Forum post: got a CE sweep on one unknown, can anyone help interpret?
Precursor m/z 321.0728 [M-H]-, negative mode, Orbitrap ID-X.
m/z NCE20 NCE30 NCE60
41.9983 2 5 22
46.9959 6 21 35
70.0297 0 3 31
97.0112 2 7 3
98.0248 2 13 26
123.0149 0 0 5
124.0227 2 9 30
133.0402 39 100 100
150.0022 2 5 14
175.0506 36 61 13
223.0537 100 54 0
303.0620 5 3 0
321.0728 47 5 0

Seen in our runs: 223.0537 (C10H11N2O2S-) tops the low-energy scan, 133.0402 (C7H5N2O-) tops the high-energy scan.
1. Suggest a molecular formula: C15H18N2O2S2
2. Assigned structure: CSc1ncccc1C(=O)NCC(C)(O)Cc1ccsc1
3. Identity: N-{2-hydroxy-2-[(thiophen-3-yl)methyl]propyl}-2-(methylsulfanyl)pyridine-3-carboxamide
